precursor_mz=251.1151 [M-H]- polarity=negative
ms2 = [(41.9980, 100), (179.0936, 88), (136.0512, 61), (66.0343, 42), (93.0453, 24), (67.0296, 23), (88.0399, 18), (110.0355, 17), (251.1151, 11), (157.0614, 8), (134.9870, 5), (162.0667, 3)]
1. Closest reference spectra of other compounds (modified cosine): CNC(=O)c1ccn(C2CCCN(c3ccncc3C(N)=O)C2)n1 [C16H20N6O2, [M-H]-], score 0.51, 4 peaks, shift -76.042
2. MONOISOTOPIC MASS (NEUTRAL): 252.1222
3. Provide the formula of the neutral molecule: C11H16N4O3
4. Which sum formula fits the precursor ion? C11H15N4O3-
5. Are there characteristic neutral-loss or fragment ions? 41.9980 = cyanate
6. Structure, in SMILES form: COCC(=O)N1CCN(C(=O)c2ccn[nH]2)CC1
7. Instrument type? Orbitrap ID-X
8. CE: NCE 30%
